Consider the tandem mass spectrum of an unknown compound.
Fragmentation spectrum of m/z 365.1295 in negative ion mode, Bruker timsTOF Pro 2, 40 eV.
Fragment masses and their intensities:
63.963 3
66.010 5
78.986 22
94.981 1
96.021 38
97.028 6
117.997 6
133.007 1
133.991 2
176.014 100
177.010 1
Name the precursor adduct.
[M-H]-
Neutral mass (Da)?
366.1362
Determine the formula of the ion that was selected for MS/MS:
C16H21N4O4S-
m/z 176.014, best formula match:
C4H6N3O3S-
Elemental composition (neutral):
C16H22N4O4S
RDBE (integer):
8
Annotated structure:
Cc1cc(C)c(CCNC(=O)Nc2nc(CS(C)(=O)=O)no2)c(C)c1
